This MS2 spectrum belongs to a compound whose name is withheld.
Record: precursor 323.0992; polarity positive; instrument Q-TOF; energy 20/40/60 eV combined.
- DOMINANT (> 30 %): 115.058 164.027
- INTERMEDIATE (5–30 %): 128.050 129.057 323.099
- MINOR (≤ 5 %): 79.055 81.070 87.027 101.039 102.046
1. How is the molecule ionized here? [M+H]+
2. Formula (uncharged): C16H19ClN2OS
3. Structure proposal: O=C(Cc1c[nH]c2ccc(Cl)cc12)NCC1CCSCC1
